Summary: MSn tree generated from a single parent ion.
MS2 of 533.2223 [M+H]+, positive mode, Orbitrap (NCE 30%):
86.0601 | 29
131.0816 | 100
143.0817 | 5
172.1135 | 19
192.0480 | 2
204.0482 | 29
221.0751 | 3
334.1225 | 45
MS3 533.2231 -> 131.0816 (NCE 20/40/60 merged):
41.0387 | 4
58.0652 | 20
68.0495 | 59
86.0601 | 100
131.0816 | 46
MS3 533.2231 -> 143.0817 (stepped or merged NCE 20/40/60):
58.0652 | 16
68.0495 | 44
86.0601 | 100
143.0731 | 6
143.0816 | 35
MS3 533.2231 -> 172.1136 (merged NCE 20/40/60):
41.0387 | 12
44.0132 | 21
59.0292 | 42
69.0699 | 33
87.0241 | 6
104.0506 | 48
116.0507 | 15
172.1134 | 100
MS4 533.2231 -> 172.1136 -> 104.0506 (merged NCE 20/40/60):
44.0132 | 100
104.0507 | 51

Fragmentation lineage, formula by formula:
C26H34FN4O5S+ -(C21H23FN2O3S)-> C5H11N2O2+
C26H34FN4O5S+ -(C20H23FN2O3S)-> C6H11N2O2+
C26H34FN4O5S+ -(C17H19N3O4S)-> C9H15FNO+ -(C5H8)-> C4H7FNO+
- State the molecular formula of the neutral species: C26H33FN4O5S
- Translate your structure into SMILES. Cc1ncsc1-c1ccc(CNC(=O)C2CC(O)CN2C(=O)C(NC(=O)C2(F)CC2)C(C)(C)C)c(O)c1
